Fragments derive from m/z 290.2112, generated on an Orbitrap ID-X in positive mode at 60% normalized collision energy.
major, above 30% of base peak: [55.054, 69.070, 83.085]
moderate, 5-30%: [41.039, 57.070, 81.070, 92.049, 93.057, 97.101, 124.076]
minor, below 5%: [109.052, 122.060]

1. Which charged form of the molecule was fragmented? [M+H]+
2. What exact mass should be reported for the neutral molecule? 289.2042
3. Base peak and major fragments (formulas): 124.076 C7H10NO+, 97.101 C7H13+, 93.057 C6H7N+, 83.085 C6H11+, 69.070 C5H9+, 57.070 C4H9+, 55.054 C4H7+, 41.039 C3H5+
4. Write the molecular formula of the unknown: C18H27NO2
5. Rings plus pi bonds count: 6
6. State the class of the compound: Monoterpenoids
7. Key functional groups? amide, methoxy, benzene ring
8. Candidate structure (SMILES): COc1ccc(NC(=O)C2CC(C)CCC2C(C)C)cc1
